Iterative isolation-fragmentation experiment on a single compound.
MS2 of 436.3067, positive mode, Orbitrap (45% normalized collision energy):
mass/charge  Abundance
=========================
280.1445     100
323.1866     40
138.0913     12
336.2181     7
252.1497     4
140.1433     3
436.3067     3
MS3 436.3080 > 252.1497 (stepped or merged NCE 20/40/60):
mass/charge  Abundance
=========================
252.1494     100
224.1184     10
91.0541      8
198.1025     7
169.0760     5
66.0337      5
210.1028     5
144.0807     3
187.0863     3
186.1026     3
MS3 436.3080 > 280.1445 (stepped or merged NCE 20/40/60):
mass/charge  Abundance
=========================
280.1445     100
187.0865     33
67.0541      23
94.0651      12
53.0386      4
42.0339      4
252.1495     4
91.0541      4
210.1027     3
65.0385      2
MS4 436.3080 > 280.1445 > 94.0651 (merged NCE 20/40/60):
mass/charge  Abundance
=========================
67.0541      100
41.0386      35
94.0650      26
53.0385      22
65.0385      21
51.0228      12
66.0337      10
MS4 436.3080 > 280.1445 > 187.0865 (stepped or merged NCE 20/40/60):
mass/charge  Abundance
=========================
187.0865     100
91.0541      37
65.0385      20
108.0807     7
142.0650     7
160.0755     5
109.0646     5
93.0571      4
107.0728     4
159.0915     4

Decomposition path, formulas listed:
C26H38N5O+ -(C10H20N2O)-> C16H18N3+
C26H38N5O+ -(C9H20N2)-> C17H18N3O+ -(C11H10N2O)-> C6H8N+
1. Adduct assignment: [M+H]+
2. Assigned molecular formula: C26H37N5O
3. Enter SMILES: Cc1ccc(-c2ccc(N3CCCC(C(=O)NCCN(C)C4CCCCC4)C3)nn2)cc1
